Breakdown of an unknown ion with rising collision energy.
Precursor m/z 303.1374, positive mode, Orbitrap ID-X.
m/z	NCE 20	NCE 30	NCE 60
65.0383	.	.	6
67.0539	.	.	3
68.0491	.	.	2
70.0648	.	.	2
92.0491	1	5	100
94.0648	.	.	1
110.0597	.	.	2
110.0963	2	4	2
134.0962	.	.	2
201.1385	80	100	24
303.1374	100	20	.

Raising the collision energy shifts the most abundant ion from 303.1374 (C16H20ClN4+) to 92.0491 (C6H6N+).
{"adduct": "[M+H]+", "formula": "C16H19ClN4", "smiles": "Clc1cnn(C2CC3CCC(C2)N3Cc2cccnc2)c1"}
